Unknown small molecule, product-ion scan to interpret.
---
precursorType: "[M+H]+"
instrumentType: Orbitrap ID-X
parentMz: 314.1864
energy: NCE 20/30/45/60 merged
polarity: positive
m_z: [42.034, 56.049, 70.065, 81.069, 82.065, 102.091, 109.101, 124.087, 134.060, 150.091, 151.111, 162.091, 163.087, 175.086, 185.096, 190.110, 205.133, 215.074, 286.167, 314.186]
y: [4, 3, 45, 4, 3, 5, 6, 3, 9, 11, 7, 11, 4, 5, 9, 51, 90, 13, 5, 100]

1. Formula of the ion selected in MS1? C18H24N3O2+
2. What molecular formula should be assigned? C18H23N3O2
3. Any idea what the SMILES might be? COc1ccccc1N1CCN(Cc2cc(C3CC3)on2)CC1
